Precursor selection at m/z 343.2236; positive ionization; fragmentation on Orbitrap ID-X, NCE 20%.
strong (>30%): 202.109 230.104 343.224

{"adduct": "[M+H]+", "formula": "C18H26N6O", "fragments": "230.104 C11H12N5O+; 202.109 C10H12N5+", "smiles": "Cn1cnc2c(N3CCCC3C(=O)NCC3CCCCC3)ncnc21"}
